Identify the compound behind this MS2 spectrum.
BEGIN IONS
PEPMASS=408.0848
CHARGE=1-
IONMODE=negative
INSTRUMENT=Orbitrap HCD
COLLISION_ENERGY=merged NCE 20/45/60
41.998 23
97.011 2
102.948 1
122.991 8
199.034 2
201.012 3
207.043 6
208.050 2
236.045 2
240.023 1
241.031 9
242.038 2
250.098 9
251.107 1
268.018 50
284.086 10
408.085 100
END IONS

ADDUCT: [M-H]-
FORMULA: C21H19N3O2S2
GROUPS: amide; lactam; benzene ring; pyridine; thiophene
SMILES: CC(C)N1C(=O)c2cccnc2Sc2cc(NC(=O)Cc3ccsc3)ccc21
NAME: N-(6-isopropyl-5-oxo-5,6-dihydropyrido[2,3-b][1,5]benzothiazepin-9-yl)-2-(3-thienyl)acetamide
